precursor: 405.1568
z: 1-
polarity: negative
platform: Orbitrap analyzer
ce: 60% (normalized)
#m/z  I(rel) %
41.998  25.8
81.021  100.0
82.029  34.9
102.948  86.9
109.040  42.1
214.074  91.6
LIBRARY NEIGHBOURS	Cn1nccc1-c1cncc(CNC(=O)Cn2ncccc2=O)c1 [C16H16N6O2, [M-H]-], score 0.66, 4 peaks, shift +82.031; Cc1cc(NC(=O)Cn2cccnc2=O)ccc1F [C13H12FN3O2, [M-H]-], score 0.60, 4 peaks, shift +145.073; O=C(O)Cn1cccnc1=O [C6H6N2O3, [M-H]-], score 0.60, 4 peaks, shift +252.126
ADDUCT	[M-H]-
CANDIDATE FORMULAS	C22H22N4O4 (-0.1 ppm), C10H22F4N10OS (+1.4 ppm), C22H25ClF2N2O (+4.3 ppm), C15H27FN6O2S2 (+4.9 ppm); 72 CHNOPSFCl formulas within 5 ppm
FORMULA	C22H22N4O4
DIAGNOSTIC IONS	41.998 = cyanate
SMILES	COc1ccccc1CNC(=O)Cn1nc(C(=O)Nc2ccc(C)cc2)ccc1=O
